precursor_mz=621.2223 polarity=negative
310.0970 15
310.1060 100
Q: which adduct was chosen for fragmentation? [2M-H]-
What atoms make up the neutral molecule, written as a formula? C18H17NO4
State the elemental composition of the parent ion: C36H33N2O8-
Annotate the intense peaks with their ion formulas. 310.1060 C18H16NO4-
Instrument: Bruker timsTOF Pro 2
Collision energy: 40 eV
Collision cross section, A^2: 249.1
